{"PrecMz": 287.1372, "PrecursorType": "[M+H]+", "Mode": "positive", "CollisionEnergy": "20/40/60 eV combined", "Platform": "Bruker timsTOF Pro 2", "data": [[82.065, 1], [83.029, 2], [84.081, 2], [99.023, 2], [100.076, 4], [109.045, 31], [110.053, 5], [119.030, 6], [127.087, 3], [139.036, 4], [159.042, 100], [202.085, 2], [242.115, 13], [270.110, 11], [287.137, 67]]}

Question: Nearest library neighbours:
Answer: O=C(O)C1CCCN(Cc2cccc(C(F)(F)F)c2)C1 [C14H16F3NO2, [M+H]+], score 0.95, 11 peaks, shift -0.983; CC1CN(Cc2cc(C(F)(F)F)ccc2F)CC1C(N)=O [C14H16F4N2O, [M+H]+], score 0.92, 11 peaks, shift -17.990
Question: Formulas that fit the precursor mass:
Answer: C14H17F3N2O (+2.2 ppm), C12H22F3O2P (-3.6 ppm), C17H16F2N2 (+6.2 ppm), C7H20FN6O3P (-6.7 ppm), C11H18N4O5 (+7.7 ppm); 29 CHNOPSFCl formulas within 10 ppm
Question: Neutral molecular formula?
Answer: C14H17F3N2O
Question: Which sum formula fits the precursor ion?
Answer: C14H18F3N2O+
Question: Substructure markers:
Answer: 84.081 = tetrahydropyridinium (piperidine type)
Question: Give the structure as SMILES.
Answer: NC(=O)C1CCCN(Cc2cccc(C(F)(F)F)c2)C1
Question: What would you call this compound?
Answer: 1-{[3-(trifluoromethyl)phenyl]methyl}piperidine-3-carboxamide
